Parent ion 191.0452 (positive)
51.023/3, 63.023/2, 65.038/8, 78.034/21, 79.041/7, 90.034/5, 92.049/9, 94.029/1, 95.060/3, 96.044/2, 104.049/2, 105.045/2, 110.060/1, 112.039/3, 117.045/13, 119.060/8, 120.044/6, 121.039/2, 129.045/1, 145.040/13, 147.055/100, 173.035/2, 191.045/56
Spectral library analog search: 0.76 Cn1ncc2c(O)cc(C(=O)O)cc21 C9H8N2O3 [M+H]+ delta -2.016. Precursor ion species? [M+H]+. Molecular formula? C9H6N2O3. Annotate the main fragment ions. 147.055 C8H7N2O+; 145.040 C8H5N2O+; 119.060 C7H7N2+; 117.045 C7H5N2+. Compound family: Organoheterocyclic compounds / Diazanaphthalenes. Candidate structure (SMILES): O=C(O)c1c[nH]c2ccncc2c1=O. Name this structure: 4-HYDROXY-1,6-NAPHTHYRIDINE-3-CARBOXYLIC ACID. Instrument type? Orbitrap ID-X. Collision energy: NCE 20/30/45/60 merged.
